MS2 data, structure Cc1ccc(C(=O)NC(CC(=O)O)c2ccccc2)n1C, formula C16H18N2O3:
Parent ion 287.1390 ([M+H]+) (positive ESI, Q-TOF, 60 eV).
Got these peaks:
LARGE [above 30% of base peak]: 94.0653 [C6H8N+] 122.0604 [C7H8NO+]
MEDIUM [5-30%]: 67.0550 77.0391 [C6H5+] 79.0549 [C6H7+] 81.0574 [C5H7N+]
SMALL [below 5%]: 78.0341 [C5H4N+] 80.0498 [C5H6N+] 93.0576 [C6H7N+] 96.0805 [C6H10N+] 103.0555 [C8H7+] 107.0506 [C7H7O+]
CCS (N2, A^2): 166.2
